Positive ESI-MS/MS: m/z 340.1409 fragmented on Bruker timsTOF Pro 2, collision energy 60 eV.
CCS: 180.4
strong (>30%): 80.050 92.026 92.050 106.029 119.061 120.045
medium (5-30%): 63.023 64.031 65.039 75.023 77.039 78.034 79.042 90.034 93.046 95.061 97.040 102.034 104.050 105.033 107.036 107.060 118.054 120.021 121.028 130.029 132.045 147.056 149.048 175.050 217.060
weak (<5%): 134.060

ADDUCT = [M+H]+
NEUTRAL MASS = 339.1331
PRECURSOR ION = C17H18N5O3+
FRAGMENTS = 92.050 C6H6N+; 92.026 C4H2N3+; 80.050 C5H6N+
DIAGNOSTIC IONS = 77.039 = phenyl
FORMULA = C17H17N5O3
RDBE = 12
GROUPS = amide; benzene ring; pyrazole
SMILES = Cc1nc(COc2cccc(C(=O)N3CCc4[nH]ncc4C3)c2)no1
